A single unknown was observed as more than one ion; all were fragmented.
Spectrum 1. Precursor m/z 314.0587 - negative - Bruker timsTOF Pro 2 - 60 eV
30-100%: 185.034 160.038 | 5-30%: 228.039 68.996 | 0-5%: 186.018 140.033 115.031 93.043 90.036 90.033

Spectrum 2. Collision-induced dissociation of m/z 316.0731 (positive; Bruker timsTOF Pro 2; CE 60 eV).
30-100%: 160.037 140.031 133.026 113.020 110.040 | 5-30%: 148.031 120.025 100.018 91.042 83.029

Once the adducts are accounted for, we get 315.0660 from 314.0587 as [M-H]-, 315.0658 from 316.0731 as [M+H]+.
{"formula": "C13H12F3N3OS", "fragments": "from the [M+H]+ precursor, 160.037 C7H5F3N+, 140.031 C7H4F2N+, 120.025 C7H3FN+, 100.018 C7H2N+, 91.042 C6H5N+", "smiles": "Cc1nc(C(F)(F)F)ccc1C(=O)Nc1nc(C)c(C)s1"}
